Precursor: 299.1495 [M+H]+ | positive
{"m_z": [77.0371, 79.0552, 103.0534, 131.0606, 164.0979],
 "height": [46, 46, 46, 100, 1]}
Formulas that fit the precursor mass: C16H18N4O2 (-2.5 ppm), C13H24F2O3S (+2.7 ppm), C9H23N4O5P (+5.4 ppm); 27 CHNOPSFCl formulas within 10 ppm. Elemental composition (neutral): C16H18N4O2. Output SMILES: O=C(Cc1ccc2cn[nH]c2c1)N1CC(N2CCCC2=O)C1. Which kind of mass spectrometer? Bruker timsTOF Pro 2. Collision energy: 60 eV. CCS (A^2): 138.9.
